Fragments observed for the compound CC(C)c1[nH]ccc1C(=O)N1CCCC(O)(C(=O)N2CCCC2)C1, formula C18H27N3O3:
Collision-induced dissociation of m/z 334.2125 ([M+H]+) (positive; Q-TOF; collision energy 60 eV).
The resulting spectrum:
68.050 19
72.081 22
80.049 33
92.050 10
93.058 71
98.060 19
100.076 30
108.081 72
121.053 35
136.076 100
Collision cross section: 180.2
